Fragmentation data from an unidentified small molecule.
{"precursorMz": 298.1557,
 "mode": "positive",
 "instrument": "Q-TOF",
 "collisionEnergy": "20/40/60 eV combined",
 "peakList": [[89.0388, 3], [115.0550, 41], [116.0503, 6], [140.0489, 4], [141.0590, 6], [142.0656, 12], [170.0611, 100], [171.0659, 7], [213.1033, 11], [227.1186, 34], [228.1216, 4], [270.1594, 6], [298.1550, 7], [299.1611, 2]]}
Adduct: [M+H]+
Formula: C17H19N3O2
Smiles: CC1C(=O)N(C)CCN1C(=O)c1ccc(C2(C#N)CC2)cc1
